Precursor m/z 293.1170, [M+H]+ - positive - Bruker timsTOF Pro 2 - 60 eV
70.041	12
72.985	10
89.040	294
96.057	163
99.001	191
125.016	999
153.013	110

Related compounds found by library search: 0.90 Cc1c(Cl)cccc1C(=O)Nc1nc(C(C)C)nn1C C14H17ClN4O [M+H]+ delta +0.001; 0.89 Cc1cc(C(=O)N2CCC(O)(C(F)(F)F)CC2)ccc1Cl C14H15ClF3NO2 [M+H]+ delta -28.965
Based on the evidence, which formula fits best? C14H17ClN4O
Exercise: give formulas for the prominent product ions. 125.016 C7H6Cl+; 96.057 C4H6N3+; 89.040 C7H5+
Structural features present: amide; benzene ring; aryl chloride
Predicted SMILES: CCn1ncnc1C(C)NC(=O)c1cc(C)cc(Cl)c1
Library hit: 3-chloro-N-[1-(1-ethyl-1H-1,2,4-triazol-5-yl)ethyl]-5-methylbenzamide
